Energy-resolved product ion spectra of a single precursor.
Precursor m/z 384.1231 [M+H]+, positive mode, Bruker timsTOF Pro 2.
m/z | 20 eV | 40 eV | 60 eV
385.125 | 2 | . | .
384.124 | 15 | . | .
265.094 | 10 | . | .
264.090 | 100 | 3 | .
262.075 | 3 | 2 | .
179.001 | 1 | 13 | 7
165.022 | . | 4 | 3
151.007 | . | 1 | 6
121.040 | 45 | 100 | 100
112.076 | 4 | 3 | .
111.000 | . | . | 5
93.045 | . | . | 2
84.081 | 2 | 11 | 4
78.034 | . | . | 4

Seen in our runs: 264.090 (C13H15ClN3O+) tops the low-energy scan, 121.040 (C6H5N2O+) tops the high-energy scan.
fragments: 264.090 C13H15ClN3O+; 179.001 C8H4ClN2O+; 121.040 C6H5N2O+; 84.081 C5H10N+
formula: C19H18ClN5O2
smiles: c1ccc(NC(=O)N2CCCC(c3nc(-c4ccc(Cl)cc4)no3)C2)cn1
